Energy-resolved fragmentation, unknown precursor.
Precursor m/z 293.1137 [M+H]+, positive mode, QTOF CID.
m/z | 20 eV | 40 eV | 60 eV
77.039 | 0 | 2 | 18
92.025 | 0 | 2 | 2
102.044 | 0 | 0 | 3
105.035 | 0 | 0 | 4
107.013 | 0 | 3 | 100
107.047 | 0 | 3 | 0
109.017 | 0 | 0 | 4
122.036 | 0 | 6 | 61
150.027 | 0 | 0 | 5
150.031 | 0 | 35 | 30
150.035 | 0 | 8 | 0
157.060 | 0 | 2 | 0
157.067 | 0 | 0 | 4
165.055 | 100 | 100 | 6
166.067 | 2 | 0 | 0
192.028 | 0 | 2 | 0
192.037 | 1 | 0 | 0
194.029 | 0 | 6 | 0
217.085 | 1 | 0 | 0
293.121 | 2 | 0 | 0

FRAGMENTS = 165.055 C9H9O3+, 150.031 C8H6O3+, 122.036 C7H6O2+, 77.039 C6H5+
FORMULA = C14H16N2O5
SMILES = COc1cccc(OC)c1C(=O)NC1CCC(=O)NC1=O
